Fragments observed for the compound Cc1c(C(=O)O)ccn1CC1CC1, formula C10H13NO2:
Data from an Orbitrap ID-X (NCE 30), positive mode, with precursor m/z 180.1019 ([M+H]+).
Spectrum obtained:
53.038 2 C4H5+
55.054 100 C4H7+
82.065 38 C5H8N+
94.065 46 C6H8N+
108.044 2 C6H6NO+
108.080 3 C7H10N+
126.055 11 C6H8NO2+
136.112 14 C9H14N+
138.055 4 C7H8NO2+
162.091 2 C10H12NO+
180.102 3 C10H14NO2+
